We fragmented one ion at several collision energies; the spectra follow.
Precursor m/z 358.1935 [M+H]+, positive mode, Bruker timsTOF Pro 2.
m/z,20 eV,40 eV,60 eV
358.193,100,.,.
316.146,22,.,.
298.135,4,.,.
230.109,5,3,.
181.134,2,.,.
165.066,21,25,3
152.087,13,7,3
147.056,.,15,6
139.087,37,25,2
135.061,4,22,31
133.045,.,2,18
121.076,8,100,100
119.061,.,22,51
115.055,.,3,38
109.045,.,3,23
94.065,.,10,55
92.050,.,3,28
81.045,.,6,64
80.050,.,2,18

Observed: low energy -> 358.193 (C20H25FN3O2+) base peak; high energy -> 121.076 (C7H9N2+) base peak.
Which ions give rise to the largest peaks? 316.146 C17H19FN3O2+; 165.066 C8H9N2O2+; 152.087 C9H11FN+; 147.056 C8H7N2O+; 139.087 C7H11N2O+; 135.061 C9H8F+; 133.045 C9H6F+; 121.076 C7H9N2+
What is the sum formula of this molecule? C20H24FN3O2
Write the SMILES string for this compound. CC(C)n1nccc1C1OCCC1C(=O)NC1CC1c1ccccc1F
